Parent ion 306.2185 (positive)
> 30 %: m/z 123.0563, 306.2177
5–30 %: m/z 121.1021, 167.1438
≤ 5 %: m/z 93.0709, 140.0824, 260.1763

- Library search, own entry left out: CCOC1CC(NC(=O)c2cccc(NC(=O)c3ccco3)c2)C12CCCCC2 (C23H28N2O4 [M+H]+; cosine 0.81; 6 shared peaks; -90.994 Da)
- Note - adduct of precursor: [M+H]+
- Formula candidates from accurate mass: C10H27N9S (+0.7 ppm), C17H27N3O2 (+2.9 ppm), C16H32ClNO2 (-3.1 ppm), C12H28ClN7 (+5.7 ppm), C10H24FN9O (+8.0 ppm); 9 CHNOPSFCl formulas within 10 ppm
- Composition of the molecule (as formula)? C17H27N3O2
- Deduced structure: C1CCCCC12C(NC(=O)c1cnn(C)c1C)CC2OCC
- MS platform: Bruker timsTOF Pro 2
- Energy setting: 20 eV
- CCS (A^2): 176.6
